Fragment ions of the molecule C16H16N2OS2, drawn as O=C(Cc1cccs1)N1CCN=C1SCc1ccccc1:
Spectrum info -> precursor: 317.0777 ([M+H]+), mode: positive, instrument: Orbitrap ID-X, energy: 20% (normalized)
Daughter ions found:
91.0541 = 75%
103.0323 = 71%
187.0575 = 9%
193.0794 = 100%
215.0525 = 46%
317.0775 = 27%
